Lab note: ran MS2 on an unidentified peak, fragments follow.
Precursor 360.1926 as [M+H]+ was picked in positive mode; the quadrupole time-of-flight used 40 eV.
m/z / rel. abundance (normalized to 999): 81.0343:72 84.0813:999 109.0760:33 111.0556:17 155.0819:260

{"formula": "C19H25N3O4", "smiles": "O=C(CCc1ccco1)N1CCCCC1c1nnc(C2CCOCC2)o1", "name": "3-(furan-2-yl)-1-{2-[5-(oxan-4-yl)-1,3,4-oxadiazol-2-yl]piperidin-1-yl}propan-1-one"}
